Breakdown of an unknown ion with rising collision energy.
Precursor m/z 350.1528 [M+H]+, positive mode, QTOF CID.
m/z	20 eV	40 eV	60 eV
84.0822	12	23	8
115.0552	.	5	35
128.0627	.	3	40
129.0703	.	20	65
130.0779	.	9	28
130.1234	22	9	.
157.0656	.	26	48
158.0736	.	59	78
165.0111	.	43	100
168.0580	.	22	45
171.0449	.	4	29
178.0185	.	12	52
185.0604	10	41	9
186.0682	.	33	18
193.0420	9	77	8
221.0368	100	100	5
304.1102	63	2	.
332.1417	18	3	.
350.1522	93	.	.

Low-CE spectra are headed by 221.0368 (C12H10ClO2+); high-CE spectra are headed by 165.0111 (C9H6ClO+).
Interpreted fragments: 332.1417 C19H23ClNO2+; 304.1102 C17H19ClNO2+; 221.0368 C12H10ClO2+; 193.0420 C11H10ClO+; 185.0604 C12H9O2+; 178.0185 C10H7ClO+; 171.0449 C11H7O2+; 165.0111 C9H6ClO+. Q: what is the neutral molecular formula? C19H24ClNO3. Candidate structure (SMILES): O(CC)C1CCN(C(=O)C2CC23CCOc2ccc(Cl)cc23)CC1.
